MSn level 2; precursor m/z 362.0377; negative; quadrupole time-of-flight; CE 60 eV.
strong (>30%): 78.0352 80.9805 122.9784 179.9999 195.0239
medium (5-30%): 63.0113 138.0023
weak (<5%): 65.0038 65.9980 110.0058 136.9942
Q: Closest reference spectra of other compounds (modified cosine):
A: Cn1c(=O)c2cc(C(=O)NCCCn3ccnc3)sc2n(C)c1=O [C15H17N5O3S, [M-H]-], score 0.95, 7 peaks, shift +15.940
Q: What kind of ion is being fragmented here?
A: [M-H]-
Q: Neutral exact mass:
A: 363.0444
Q: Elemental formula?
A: C16H14ClN3O3S
Q: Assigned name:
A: N-[(2-chlorophenyl)methyl]-1,3-dimethyl-2,4-dioxo-1H,2H,3H,4H-thieno[2,3-d]pyrimidine-6-carboxamide
Q: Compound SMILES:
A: Cn1c(=O)c2cc(C(=O)NCc3ccccc3Cl)sc2n(C)c1=O
